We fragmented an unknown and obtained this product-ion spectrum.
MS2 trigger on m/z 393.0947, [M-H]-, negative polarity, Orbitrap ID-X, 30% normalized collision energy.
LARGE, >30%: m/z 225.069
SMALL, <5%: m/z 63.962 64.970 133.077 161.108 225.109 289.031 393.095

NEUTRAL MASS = 394.1021
PRECURSOR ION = C18H21N2O4S2-
FRAGMENTS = 225.069 C10H13N2O2S-, 63.962 O2S-
FORMULA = C18H22N2O4S2
RDBE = 9
GROUPS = aniline nitrogen; sulfonamide; benzene ring
SMILES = Cc1ccc(N2CCCS2(=O)=O)cc1NS(=O)(=O)CCc1ccccc1
